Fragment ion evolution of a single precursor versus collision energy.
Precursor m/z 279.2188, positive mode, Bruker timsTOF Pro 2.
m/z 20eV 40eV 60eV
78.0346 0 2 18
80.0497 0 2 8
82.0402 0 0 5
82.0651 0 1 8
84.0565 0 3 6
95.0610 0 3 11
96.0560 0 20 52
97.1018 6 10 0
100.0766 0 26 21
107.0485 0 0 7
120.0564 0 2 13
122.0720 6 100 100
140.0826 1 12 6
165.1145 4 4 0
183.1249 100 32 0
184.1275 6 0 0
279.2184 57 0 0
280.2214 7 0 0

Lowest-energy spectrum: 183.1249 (C8H15N4O+) on top. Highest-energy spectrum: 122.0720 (C6H8N3+) on top.
Which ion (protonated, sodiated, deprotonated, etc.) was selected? [M+H]+
Provide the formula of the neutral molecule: C15H26N4O
Inferred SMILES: CC1CCCCC1OCCNC1CCc2ncnn2C1
